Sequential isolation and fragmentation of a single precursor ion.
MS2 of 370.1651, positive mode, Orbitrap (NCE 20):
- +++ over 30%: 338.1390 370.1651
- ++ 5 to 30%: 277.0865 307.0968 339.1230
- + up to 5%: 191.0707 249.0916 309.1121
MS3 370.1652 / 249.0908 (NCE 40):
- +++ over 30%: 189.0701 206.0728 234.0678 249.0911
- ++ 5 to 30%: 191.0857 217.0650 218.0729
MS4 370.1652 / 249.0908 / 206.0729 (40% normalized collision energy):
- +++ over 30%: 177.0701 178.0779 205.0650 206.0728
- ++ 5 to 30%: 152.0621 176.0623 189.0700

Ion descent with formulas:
C21H24NO5+, minus C4H11NO3 gives C17H13O2+, minus C2H3O gives C15H10O+
Adduct	[M+H]+
Formula	C21H23NO5
Smiles	COc1cc2c(cc1O)C1(OC)Cc3ccc4c(c3C1N(C)CC2)OCO4
Name	Fumaritridine
Reported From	Fumaria rostellata
